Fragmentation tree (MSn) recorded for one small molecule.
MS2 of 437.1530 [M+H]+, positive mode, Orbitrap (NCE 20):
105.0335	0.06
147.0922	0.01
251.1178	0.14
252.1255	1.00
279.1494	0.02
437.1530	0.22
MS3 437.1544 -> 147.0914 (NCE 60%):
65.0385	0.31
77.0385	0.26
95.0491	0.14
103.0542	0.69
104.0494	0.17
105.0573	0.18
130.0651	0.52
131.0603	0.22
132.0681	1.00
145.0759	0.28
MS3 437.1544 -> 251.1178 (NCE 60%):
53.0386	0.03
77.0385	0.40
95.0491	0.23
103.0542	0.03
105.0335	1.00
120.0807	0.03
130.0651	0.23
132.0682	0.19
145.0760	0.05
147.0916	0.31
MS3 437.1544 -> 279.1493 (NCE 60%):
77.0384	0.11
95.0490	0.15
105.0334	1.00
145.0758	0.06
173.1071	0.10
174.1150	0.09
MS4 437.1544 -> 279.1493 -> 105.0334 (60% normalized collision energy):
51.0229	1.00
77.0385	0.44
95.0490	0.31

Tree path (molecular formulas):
C24H25N2O4S+ -(C15H14O4S)-> C9H11N2+
C24H25N2O4S+ -(C8H10O3S)-> C16H15N2O+
- Elemental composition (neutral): C24H24N2O4S
- Structure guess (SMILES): O=C(c1ccccc1)N1CCCc2cc(NS(=O)(=O)CCOc3ccccc3)ccc21
